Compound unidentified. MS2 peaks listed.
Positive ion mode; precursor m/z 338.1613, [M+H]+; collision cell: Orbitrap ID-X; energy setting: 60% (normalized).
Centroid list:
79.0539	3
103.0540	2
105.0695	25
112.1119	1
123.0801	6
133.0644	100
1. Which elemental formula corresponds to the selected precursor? C18H20N5O2+
2. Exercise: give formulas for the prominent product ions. 133.0644 C9H9O+; 105.0695 C8H9+
3. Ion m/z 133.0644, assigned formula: C9H9O+
4. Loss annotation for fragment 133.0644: C9H11N5O
5. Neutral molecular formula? C18H19N5O2
6. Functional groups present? amide; benzene ring; pyrimidine
7. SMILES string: Cc1ccc(C(=O)N2CC(Oc3cc(C)nc4ncnn34)C2)c(C)c1
8. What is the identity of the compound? 1-(2,4-dimethylbenzoyl)-3-({5-methyl-[1,2,4]triazolo[1,5-a]pyrimidin-7-yl}oxy)azetidine
